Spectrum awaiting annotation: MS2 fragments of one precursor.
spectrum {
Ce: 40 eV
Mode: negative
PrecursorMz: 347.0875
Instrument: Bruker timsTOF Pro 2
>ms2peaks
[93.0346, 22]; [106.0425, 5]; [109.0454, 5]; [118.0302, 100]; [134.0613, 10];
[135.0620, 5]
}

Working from [M-H]-: M = 347.0875 + 1.0073 = 348.0948 Da.
Formula: C17H17FN2O3S, +1.1 ppm, RDBE 10 (one of 109 candidates at 10 ppm).
Can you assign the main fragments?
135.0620 C9H8F-, loss of C8H8N2O3S
134.0613 C8H8NO-, loss of C9H8FNO2S
118.0302 C7H4NO-, loss of C10H12FNO2S
109.0454 C7H6F-, loss of C10H10N2O3S
Fragmentation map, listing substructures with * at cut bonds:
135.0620 *CCCc1cccc(F)c1
134.0613 *Cc1noc2ccccc12
118.0302 *c1noc2ccccc12
109.0454 *Cc1cccc(F)c1
Verdict: O=S(=O)(Cc1noc2ccccc12)NCCCc1cccc(F)c1 (formula C17H17FN2O3S).
